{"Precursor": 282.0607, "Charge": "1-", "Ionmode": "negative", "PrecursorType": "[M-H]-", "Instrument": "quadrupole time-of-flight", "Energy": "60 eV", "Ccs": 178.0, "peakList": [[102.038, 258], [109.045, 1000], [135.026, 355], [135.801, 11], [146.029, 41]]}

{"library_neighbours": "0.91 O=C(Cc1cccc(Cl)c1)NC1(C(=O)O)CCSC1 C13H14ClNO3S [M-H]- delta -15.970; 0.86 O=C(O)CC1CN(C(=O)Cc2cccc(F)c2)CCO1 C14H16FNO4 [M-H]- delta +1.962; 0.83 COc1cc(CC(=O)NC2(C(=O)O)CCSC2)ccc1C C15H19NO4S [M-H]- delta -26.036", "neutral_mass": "283.0678", "candidate_formulas": "C13H14FNO3S (+0.5 ppm), C13H12ClF2N3 (-2.8 ppm), C12H17Cl2F2N (-9.3 ppm); 34 CHNOPSFCl formulas within 10 ppm", "formula": "C13H14FNO3S", "precursor_ion": "C13H13FNO3S-", "fragments": "146.029 C5H8NO2S-, 135.026 C8H4FO-, 109.045 C7H6F-, 102.038 C4H8NS-", "smiles": "O=C(Cc1ccc(F)cc1)NC1(C(=O)O)CCSC1", "name": "3-[2-(4-fluorophenyl)acetamido]thiolane-3-carboxylic acid"}
